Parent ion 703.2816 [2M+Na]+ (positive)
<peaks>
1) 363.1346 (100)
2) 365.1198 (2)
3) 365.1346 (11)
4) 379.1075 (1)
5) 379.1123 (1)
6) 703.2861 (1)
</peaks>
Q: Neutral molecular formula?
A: C16H24N2O4S
Q: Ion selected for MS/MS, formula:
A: C32H48N4NaO8S2+
Q: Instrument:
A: Bruker timsTOF Pro 2
Q: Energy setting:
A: 20 eV
Q: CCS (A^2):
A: 261.2
